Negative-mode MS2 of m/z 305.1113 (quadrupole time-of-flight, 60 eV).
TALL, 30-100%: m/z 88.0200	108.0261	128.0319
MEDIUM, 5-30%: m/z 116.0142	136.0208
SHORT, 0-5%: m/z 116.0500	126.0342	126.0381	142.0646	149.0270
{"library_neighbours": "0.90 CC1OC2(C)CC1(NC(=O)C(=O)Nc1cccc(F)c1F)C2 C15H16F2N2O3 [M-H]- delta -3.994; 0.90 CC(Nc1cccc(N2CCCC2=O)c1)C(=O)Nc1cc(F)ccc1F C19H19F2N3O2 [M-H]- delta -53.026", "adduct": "[M-H]-", "candidate_formulas": "C17H20FO2P (+0.3 ppm), C16H16F2N2O2 (+1.9 ppm), C13H20F2N2O2S (-9.1 ppm); 41 CHNOPSFCl formulas within 10 ppm", "formula": "C16H16F2N2O2", "fragments": "136.0208 C7H3FNO-; 128.0319 C6H4F2N-; 116.0142 C7H2NO-", "name": "N-(2,4-difluorophenyl)-2-[(2-hydroxyethyl)(phenyl)amino]acetamide", "smiles": "O=C(CN(CCO)c1ccccc1)Nc1ccc(F)cc1F"}
